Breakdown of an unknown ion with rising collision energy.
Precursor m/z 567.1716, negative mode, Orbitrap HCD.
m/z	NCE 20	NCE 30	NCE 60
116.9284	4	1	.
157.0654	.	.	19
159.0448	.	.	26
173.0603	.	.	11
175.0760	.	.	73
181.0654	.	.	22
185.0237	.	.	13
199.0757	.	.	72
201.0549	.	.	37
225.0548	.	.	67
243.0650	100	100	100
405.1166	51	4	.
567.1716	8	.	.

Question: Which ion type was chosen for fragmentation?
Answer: [M-H]-
Question: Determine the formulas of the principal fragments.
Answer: 405.1166 C20H21O9-, 243.0650 C14H11O4-, 225.0548 C14H9O3-, 201.0549 C12H9O3-, 199.0757 C13H11O2-, 185.0237 C11H5O3-, 181.0654 C13H9O-, 173.0603 C11H9O2-
Question: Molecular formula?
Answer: C26H32O14
Question: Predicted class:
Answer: Stilbene glycosides
Question: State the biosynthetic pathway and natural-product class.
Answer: Shikimates and Phenylpropanoids / Stilbenoids / Monomeric stilbenes
Question: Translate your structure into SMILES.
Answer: OCC1OC(Oc2cc(O)cc(C=Cc3ccc(OC4OC(CO)C(O)C(O)C4O)cc3O)c2)C(O)C(O)C1O
Question: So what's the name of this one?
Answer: Mulberroside A
